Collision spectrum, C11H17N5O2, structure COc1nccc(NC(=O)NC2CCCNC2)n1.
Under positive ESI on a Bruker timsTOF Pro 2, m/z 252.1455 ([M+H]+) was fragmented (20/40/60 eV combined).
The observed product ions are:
Peak m/z	Rel. Int. [%]
69.992	4.9
81.044	3.0
84.081	35.3
95.025	2.9
101.108	16.2
108.056	16.7
109.040	24.6
126.067	42.3
127.087	19.8
152.046	100.0
252.146	10.6
Collision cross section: 159.9
